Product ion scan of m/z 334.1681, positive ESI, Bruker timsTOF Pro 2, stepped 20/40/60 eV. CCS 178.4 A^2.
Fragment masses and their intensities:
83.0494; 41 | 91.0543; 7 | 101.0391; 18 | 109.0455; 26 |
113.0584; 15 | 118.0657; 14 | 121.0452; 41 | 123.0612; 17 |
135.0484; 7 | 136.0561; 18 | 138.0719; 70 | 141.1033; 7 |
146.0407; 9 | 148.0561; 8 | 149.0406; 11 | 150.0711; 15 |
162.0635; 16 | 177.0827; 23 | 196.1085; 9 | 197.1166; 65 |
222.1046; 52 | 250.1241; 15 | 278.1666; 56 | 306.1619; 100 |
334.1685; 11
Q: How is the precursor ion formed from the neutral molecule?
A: [M+H]+
Q: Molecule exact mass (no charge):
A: 333.1601
Q: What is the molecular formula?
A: C16H20FN5O2
Q: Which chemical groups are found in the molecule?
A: amide; benzene ring; aryl fluoride
Q: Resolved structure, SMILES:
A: Cc1nnnn1C(Cc1cccc(F)c1)C(=O)NCC1CCOC1
Q: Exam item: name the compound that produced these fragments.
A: 3-(3-fluorophenyl)-2-(5-methyl-1H-1,2,3,4-tetrazol-1-yl)-N-[(oxolan-3-yl)methyl]propanamide
